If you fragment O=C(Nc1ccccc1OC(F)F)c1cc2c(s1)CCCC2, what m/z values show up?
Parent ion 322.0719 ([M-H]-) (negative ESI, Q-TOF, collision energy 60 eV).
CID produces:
78.035 [0.03],
90.034 [0.05],
111.026 [0.03],
118.031 [0.17],
134.025 [1.00],
137.043 [0.84]
Ion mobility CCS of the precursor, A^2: 174.3
